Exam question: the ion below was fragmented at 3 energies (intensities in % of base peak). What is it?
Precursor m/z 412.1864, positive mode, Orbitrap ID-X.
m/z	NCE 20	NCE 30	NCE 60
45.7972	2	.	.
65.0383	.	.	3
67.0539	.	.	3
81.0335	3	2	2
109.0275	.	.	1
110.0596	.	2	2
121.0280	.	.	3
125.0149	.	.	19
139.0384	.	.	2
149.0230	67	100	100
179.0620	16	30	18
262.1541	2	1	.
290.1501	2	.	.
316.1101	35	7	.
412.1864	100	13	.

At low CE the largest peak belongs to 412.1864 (C22H26N3O5+); by high CE, 149.0230 (C8H5O3+) is largest.
Which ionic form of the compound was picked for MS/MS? [M+H]+
Annotate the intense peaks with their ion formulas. 149.0230 C8H5O3+
Give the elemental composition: C22H25N3O5
Assigned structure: O=C(c1nc(C2CCN(C(=O)c3ccc4c(c3)OCO4)CC2)oc1C)N1CCCC1
Name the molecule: 1-(2H-1,3-BENZODIOXOLE-5-CARBONYL)-4-[5-METHYL-4-(PYRROLIDINE-1-CARBONYL)-1,3-OXAZOL-2-YL]PIPERIDINE
